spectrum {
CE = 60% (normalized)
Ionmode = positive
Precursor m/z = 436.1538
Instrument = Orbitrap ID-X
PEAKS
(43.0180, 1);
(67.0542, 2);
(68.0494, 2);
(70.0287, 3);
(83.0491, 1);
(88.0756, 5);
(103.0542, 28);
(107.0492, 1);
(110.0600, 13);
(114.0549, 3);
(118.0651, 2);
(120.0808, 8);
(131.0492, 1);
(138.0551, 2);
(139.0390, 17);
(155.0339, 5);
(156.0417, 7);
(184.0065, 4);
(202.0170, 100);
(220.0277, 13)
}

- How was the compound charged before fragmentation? [M+H]+
- Chemical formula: C20H25N3O6S
- Best-matching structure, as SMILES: O=S(N)(=O)c1c(C)oc(C)c1C(=O)NCC(C(=O)N1CCOCC1)c1ccccc1
